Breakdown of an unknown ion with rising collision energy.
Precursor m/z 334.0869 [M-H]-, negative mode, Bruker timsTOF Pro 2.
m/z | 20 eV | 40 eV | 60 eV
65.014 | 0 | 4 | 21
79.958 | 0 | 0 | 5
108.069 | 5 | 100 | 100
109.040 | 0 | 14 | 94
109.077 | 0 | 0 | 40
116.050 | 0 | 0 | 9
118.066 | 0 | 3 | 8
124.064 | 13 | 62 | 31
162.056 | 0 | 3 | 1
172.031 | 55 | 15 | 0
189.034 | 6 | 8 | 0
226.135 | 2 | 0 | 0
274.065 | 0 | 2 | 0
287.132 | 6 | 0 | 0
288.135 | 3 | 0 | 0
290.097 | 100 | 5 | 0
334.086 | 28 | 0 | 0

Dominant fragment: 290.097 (C14H16N3O2S-) at low energy, 108.069 (C6H8N2-) at high energy.
Formula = C15H17N3O4S
Smiles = CC(C)c1nc(S(=O)(=O)N2CCc3cccc(C(=O)O)c32)c[nH]1
